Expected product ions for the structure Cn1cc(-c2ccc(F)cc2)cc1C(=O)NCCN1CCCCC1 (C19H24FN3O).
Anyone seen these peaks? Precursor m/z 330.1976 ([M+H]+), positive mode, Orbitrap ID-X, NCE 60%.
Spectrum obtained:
245.108 <383> = C14H14FN2O+ / 202.066 <1000> = C12H9FNO+ / 201.082 <31> = C12H10FN2+ / 174.071 <103> = C11H9FN+ / 155.118 <33> = C8H15N2O+ / 121.064 <36> / 112.112 <65> = C7H14N+
